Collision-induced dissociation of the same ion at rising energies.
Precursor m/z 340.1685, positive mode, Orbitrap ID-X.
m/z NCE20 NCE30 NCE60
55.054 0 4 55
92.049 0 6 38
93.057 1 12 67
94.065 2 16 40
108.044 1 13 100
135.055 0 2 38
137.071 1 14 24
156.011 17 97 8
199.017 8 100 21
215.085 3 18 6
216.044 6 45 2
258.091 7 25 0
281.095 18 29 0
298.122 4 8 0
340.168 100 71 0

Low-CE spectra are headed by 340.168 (C16H26N3O3S+); high-CE spectra are headed by 108.044 (C6H6NO+).
Adduct: [M+H]+
Formula: C16H25N3O3S
Smiles: S(=O)(=O)(NC(C)C)c1ccc(NC(=O)NC2CCCCC2)cc1
